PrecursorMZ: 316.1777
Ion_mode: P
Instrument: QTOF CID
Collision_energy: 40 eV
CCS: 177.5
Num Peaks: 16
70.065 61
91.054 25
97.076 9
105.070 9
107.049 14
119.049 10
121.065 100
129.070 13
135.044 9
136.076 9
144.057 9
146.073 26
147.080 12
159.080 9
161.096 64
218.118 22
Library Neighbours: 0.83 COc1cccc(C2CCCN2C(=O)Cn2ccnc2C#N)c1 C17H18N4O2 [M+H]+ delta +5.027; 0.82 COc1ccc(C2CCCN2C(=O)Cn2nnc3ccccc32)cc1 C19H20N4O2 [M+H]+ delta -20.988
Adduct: [M+H]+
Neutral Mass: 315.1695
Formula: C16H21N5O2
Fragments: 218.118 C13H16NO2+, 161.096 C11H13O+, 147.080 C10H11O+, 129.070 C10H9+, 121.065 C8H9O+, 107.049 C7H7O+, 91.054 C7H7+, 70.065 C4H8N+
Diagnostic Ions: 91.054 = benzyl/tropylium, 70.065 = pyrrolinium (proline/pyrrolidine immonium)
Smiles: CCc1nnnn1CC(=O)N1CCCC1c1ccc(OC)cc1
